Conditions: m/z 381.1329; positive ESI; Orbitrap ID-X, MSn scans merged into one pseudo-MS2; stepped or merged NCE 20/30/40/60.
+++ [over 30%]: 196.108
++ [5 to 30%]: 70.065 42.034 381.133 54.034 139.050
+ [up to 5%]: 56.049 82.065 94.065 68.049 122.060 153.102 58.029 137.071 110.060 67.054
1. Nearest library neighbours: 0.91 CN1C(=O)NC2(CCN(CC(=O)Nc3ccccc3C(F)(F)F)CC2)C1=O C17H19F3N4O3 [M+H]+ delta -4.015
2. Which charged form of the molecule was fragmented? [M+H]+
3. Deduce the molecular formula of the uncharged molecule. C17H21ClN4O4
4. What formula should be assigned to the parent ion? C17H22ClN4O4+
5. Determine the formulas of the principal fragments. 196.108 C9H14N3O2+, 139.050 C6H7N2O2+, 70.065 C4H8N+, 56.049 C3H6N+, 54.034 C3H4N+, 42.034 C2H4N+
6. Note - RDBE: 9
7. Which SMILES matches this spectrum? COc1ccc(Cl)cc1NC(=O)CN1CCC2(CC1)NC(=O)N(C)C2=O
